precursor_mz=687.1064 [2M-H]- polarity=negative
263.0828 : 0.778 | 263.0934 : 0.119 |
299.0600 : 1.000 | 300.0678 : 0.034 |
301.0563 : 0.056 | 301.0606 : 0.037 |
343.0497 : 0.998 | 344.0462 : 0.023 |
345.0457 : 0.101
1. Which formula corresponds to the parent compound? C17H13ClN2O4
2. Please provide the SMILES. O=C1CCc2cc(C(=O)Nc3ccc(Cl)c(C(=O)O)c3)ccc2N1
3. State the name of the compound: 2-chloro-5-(2-oxo-1,2,3,4-tetrahydroquinoline-6-amido)benzoic acid
4. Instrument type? Bruker timsTOF Pro 2
5. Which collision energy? 40 eV
6. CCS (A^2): 249.3
